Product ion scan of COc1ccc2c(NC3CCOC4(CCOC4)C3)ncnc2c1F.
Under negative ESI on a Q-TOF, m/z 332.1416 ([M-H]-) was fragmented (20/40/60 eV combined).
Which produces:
strong (>30%): 332.1427 [C17H19FN3O3-]
medium (5-30%): 272.0880 216.0581 [C11H7FN3O-] 204.0584 [C10H7FN3O-] 202.0425 [C10H5FN3O-] 177.0351
weak (<5%): 317.1186 [C16H16FN3O3-] 230.0740 [C12H9FN3O-]
